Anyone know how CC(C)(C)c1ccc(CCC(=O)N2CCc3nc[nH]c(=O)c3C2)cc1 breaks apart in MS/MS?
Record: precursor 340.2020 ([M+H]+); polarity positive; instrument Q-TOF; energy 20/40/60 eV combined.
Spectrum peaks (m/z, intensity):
n	Mass	relative abundance
1	80.051	9
2	84.082	4
3	105.071	8
4	107.062	3
5	108.045	42
6	112.077	20
7	123.056	23
8	125.072	3
9	132.094	3
10	133.065	4
11	135.056	14
12	147.118	5
13	152.083	52
14	284.140	31
15	340.203	100
